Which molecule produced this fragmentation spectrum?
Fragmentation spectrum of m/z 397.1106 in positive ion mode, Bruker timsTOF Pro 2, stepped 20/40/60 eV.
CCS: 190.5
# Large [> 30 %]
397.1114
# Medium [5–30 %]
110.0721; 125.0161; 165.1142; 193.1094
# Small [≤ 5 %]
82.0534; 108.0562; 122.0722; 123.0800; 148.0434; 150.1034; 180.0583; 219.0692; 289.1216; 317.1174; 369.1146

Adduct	[M+H]+
Precursor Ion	C17H22ClN4O3S+
Fragments	317.1174 C16H18ClN4O+, 165.1142 C8H13N4+, 150.1034 C8H12N3+, 110.0721 C5H8N3+
Formula	C17H21ClN4O3S
Name	N-[(4-chlorophenyl)methyl]-N-[1-(1-methyl-1H-pyrazol-5-yl)-2-oxopiperidin-3-yl]methanesulfonamide
Smiles	Cn1nccc1N1CCCC(N(Cc2ccc(Cl)cc2)S(C)(=O)=O)C1=O
